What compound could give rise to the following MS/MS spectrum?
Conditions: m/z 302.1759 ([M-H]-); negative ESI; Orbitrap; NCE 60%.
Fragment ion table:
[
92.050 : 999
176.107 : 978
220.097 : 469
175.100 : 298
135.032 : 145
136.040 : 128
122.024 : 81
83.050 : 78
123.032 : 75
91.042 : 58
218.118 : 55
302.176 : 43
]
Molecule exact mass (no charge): 303.1834
Can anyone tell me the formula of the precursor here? C18H24NO3-
Peak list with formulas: 220.097 C12H14NO3-, 176.107 C11H14NO-, 175.100 C11H13NO-, 135.032 C7H5NO2-, 92.050 C6H6N-
Annotation, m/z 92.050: C6H6N-
Precursor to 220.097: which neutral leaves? C6H10
Suggest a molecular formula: C18H25NO3
Calc. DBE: 7
Substructure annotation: ester; amide; benzene ring
Molecular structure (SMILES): CCCCC(=O)Nc1ccc(C(=O)OC2CCCCC2)cc1
Which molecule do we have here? cyclohexyl 4-(pentanoylamino)benzoate
